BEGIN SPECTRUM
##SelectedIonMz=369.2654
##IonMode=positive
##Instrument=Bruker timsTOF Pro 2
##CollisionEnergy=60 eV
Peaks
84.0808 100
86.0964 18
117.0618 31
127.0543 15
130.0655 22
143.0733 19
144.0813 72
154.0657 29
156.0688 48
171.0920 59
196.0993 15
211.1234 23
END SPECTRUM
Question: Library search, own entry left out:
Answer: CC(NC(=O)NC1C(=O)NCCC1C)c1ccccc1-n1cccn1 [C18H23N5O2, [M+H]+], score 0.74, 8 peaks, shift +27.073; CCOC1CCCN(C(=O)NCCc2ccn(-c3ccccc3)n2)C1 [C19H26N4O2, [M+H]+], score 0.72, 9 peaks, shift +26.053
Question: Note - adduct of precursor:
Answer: [M+H]+
Question: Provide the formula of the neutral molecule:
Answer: C22H32N4O
Question: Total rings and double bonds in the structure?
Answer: 9
Question: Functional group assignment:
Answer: alcohol; tertiary amine; benzene ring; pyrazole
Question: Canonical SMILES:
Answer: CN(CC(O)CN1Cc2cnn(-c3ccccc3)c2CC(C)(C)C1)C1CC1
